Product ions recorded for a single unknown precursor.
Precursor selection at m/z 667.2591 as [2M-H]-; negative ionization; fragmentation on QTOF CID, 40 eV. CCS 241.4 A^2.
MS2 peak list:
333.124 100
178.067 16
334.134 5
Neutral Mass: 334.1329
Precursor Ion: C34H37F2N4O8-
Fragments: 178.067 C10H9FNO-
Formula: C17H19FN2O4
Rdbe: 9
Groups: carboxylic acid; amide; lactam; benzene ring; aryl fluoride
Smiles: CC(NC(=O)c1cc(N2CCCC2=O)ccc1F)(C(=O)O)C1CC1
